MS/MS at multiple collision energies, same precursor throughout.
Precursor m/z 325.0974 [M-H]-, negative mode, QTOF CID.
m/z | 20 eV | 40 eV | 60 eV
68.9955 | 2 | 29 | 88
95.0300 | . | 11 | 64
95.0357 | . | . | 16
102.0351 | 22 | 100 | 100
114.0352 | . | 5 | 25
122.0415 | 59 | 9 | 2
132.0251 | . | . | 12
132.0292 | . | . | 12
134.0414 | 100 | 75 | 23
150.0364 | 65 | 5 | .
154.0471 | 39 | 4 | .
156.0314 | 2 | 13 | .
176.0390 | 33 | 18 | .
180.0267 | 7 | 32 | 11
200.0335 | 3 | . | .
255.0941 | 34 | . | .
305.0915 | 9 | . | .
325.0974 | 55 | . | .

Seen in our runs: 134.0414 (C8H5FN-) tops the low-energy scan, 102.0351 (C7H4N-) tops the high-energy scan.
{"fragments": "255.0941 C15H12FN2O-, 180.0267 C9H4F2NO-, 176.0390 C9H5FN2O-, 154.0471 C8H6F2N-, 150.0364 C8H5FNO-, 134.0414 C8H5FN-, 132.0251 C8H3FN-, 122.0415 C7H5FN-", "formula": "C16H14F4N2O", "smiles": "O=C(NCc1ccc(F)cc1)NC(c1ccccc1)C(F)(F)F", "name": "3-[(4-fluorophenyl)methyl]-1-(2,2,2-trifluoro-1-phenylethyl)urea"}
